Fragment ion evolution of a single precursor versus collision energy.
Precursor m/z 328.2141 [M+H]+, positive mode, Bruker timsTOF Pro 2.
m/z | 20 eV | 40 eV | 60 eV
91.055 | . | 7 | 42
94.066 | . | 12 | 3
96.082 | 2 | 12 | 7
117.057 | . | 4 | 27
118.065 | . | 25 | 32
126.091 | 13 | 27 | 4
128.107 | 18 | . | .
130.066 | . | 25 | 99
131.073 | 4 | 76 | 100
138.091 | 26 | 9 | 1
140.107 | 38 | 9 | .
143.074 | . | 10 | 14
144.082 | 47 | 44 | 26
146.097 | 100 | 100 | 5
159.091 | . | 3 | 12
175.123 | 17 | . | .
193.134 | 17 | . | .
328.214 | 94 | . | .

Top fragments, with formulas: 140.107 C8H14NO+, 138.091 C8H12NO+, 128.107 C7H14NO+, 126.091 C7H12NO+, 96.082 C6H10N+, 94.066 C6H8N+, 91.055 C7H7+
What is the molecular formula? C18H25N5O
Connectivity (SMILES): Cc1ccccc1-n1cc(CNCC2CN(C3CC3)CCO2)nn1
Compound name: [(4-cyclopropylmorpholin-2-yl)methyl]({[1-(2-methylphenyl)-1H-1,2,3-triazol-4-yl]methyl})amine
